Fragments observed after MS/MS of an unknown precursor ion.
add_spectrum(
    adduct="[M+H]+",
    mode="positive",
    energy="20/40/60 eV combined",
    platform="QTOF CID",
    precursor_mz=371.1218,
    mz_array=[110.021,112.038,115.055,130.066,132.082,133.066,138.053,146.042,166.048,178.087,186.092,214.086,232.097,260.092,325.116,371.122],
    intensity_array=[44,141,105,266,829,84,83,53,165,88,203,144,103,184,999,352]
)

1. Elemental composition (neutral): C17H17F3N2O4
2. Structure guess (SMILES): C(N1CC(C(=O)N2Cc3ccccc3C(C(=O)O)C2)CC1=O)C(F)(F)F
